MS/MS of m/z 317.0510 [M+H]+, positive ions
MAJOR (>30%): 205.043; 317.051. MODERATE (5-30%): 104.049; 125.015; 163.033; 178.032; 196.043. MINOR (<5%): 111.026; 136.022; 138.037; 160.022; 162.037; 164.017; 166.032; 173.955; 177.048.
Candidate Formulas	C16H13ClN2OS (0.0 ppm), C14H6F6N2 (+0.7 ppm), C8H8F4N4O5 (+2.0 ppm), C12H14FN2O3PS (-3.0 ppm), C14H12N4OS2 (-4.8 ppm); 36 CHNOPSFCl formulas within 5 ppm
Formula	C16H13ClN2OS
Fragments	205.043 C10H9N2OS+, 163.033 C8H7N2S+, 125.015 C7H6Cl+
Rdbe	11
Smiles	O=c1[nH]c(Cc2ccc(Cl)cc2)nc2sc3c(c12)CCC3
Name	2-(4-chlorobenzyl)-3,5,6,7-tetrahydro-4H-cyclopenta[4,5]thieno[2,3-d]pyrimidin-4-one
Instrument	Orbitrap ID-X
Collision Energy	stepped or merged NCE 20/45/60
